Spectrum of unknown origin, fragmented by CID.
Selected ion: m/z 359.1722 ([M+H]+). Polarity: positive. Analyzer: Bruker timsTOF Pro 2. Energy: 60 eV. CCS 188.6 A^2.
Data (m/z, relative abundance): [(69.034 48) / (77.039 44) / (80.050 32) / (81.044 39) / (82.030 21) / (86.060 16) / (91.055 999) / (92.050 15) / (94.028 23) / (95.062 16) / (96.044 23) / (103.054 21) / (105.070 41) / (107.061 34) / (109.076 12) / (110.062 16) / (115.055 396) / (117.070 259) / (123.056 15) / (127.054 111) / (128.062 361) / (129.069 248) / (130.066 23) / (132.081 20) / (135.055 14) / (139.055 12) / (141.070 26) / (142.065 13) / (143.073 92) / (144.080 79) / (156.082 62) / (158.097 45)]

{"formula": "C18H22N4O4", "groups": "amide, alcohol, methoxy, benzene ring", "smiles": "COC1COCC1n1cc(C(=O)N2CC(CO)(c3ccccc3)C2)nn1"}
